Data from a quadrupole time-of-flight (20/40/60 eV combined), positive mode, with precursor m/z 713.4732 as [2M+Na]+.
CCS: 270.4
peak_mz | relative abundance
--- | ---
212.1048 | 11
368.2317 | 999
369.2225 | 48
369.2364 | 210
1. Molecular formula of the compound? C20H31N3O2
2. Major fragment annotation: 368.2317 C20H31N3NaO2+
3. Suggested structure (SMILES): CN1CCCN(C(=O)CC2(O)CCCN(Cc3ccccc3)C2)CC1
